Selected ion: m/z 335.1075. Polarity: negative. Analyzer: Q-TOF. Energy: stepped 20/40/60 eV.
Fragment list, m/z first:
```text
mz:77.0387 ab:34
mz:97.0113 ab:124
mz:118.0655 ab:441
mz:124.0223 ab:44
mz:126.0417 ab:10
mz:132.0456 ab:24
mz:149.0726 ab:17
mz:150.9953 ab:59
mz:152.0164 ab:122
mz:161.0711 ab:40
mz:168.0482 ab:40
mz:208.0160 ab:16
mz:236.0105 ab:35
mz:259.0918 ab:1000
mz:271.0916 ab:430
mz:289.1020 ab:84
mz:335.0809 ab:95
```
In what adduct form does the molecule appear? [M+HCOO]-
Give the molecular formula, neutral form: C15H18N2O2S
SMILES: Cc1ccsc1CNC(=O)NC(CO)c1ccccc1
Record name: 1-[(1S)-2-hydroxy-1-phenylethyl]-3-[(3-methylthiophen-2-yl)methyl]urea
